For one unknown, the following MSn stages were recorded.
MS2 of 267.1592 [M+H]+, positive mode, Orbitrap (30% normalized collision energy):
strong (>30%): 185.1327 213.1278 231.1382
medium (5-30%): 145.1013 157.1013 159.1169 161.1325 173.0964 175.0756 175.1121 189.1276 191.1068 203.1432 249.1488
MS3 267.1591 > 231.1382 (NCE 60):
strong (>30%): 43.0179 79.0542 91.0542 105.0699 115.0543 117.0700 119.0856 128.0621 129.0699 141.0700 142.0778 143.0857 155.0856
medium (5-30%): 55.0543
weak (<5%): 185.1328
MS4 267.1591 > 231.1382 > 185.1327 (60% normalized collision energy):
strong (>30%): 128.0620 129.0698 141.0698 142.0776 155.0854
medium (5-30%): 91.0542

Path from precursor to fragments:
C15H23O4+ -(H4O2)-> C15H19O2+ -(CH2O2)-> C14H17+
FORMULA: C15H22O4
CLASS: Prenol lipids / Terpene lactones
NP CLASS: Terpenoids / Sesquiterpenoids
SMILES: C1CC2C(CC3=C(C)C(=O)OC3CC2(C)O)C1(C)O
NAME: Zedoalactone c
